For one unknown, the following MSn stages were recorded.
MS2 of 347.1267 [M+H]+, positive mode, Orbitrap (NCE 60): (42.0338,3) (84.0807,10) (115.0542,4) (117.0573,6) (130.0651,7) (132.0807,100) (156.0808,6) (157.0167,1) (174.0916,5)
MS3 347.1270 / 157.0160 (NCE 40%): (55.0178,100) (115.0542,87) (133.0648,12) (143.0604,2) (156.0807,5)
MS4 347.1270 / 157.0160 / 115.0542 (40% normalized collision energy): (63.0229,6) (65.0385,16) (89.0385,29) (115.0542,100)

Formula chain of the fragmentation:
C17H20ClN4O2+, minus C11H14N2O gives C6H6ClN2O+
Formula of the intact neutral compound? C17H19ClN4O2. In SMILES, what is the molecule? CC(=O)N1CCC(NC(=O)CCn2cc(Cl)cn2)c2ccccc21.
